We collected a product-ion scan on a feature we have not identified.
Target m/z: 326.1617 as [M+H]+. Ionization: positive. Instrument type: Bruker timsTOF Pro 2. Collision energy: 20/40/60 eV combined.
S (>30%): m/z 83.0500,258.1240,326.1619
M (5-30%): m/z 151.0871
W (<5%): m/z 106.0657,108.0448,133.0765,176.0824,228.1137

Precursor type [M+H]+; M(neutral) = 326.1617 - 1.0073 = 325.1544 Da.
We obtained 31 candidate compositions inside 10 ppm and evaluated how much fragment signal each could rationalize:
C17H19N5O2 +1.7 ppm, 100%
C9H23N7O4S +3.7 ppm, 77%
C12H19F4N5O +5.7 ppm, 95%
C10H24N5O5P +9.0 ppm, 77%
Record: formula C17H19N5O2; mass accuracy +1.7 ppm; RDBE 11; chosen by fragment support.
Annotated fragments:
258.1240 C14H16N3O2+, loss of C3H4N2
228.1137 C13H14N3O+, loss of C4H6N2O
151.0871 C8H11N2O+, loss of C9H9N3O
133.0765 C8H9N2+, loss of C9H11N3O2
108.0448 C6H6NO+, loss of C11H14N4O
106.0657 C7H8N+, loss of C10H12N4O2
83.0500 C5H7O+, loss of C12H13N5O
Matched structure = 3-ethyl-2-{5-[(2S,3S)-3-[(1H-pyrazol-1-yl)methyl]oxolan-2-yl]-1,3,4-oxadiazol-2-yl}pyridine, C17H19N5O2, C(C1CCOC1c1nnc(-c2ncccc2CC)o1)n1cccn1
